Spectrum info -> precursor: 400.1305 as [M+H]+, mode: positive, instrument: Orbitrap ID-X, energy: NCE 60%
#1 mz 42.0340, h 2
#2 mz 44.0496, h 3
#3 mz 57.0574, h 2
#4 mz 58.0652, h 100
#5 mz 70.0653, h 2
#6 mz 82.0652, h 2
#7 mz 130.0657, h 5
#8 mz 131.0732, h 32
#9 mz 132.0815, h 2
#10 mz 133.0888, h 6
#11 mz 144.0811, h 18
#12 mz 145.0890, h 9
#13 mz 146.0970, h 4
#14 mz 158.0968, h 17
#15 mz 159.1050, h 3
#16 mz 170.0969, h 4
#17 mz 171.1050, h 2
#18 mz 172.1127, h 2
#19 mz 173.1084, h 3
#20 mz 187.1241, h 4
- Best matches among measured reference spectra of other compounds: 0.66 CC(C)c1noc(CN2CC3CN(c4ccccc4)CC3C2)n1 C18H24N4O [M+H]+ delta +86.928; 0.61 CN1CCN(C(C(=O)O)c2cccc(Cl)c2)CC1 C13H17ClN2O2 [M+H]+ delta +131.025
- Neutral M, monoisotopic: 399.1228
- Formula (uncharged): C18H20F3N3O2S
- Identify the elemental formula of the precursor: C18H21F3N3O2S+
- Structure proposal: Cc1ccc2c(c1)C1CN(C)CCC1N2S(=O)(=O)c1c[nH]c(C(F)(F)F)c1
